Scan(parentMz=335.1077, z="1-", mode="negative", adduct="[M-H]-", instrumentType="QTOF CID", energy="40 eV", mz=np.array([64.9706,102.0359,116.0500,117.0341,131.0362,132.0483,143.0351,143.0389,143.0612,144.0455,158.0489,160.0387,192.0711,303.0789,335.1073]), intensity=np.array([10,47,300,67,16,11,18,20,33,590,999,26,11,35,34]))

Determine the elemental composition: C16H20N2O4S
SMILES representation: c1(-c2ncc(S(=O)(=O)NCC3(CCOC)CC3)o2)ccccc1
